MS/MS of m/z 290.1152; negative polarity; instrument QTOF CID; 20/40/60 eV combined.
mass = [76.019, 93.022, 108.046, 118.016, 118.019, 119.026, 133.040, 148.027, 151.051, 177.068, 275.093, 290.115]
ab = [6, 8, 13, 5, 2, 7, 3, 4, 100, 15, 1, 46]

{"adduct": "[M-H]-", "formula": "C14H17N3O4", "fragments": "177.068 C9H9N2O2-; 151.051 C7H7N2O2-; 108.046 C6H6NO-", "smiles": "COc1ccc(C(=O)NC2CC(=O)N(C(C)C)C2=O)cn1"}
